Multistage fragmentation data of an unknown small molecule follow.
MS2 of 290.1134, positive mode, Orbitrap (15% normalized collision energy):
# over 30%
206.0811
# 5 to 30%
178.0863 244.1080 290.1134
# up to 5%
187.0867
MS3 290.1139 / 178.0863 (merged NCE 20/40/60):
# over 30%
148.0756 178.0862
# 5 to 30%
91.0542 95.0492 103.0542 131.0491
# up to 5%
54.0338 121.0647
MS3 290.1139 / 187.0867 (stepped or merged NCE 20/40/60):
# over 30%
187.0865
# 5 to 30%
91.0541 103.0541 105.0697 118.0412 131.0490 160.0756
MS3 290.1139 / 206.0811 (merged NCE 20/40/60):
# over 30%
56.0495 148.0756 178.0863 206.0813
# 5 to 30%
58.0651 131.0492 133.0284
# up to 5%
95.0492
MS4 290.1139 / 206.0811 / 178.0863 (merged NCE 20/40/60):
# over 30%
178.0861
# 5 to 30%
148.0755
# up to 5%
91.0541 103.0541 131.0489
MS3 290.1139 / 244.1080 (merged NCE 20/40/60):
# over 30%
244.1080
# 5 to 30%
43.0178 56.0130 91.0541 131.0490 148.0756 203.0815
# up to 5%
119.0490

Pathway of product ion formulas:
C14H16N3O4+, minus C4H4N2O2 gives C10H12NO2+
C14H16N3O4+, minus C3H4N2O gives C11H12NO3+, minus CO gives C10H12NO2+
C14H16N3O4+, minus CH2O2 gives C13H14N3O2+
How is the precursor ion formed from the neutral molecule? [M+H]+
Identify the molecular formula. C14H15N3O4
Annotated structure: Cc1nc(CN2CCOc3ccccc3C2C(=O)O)no1
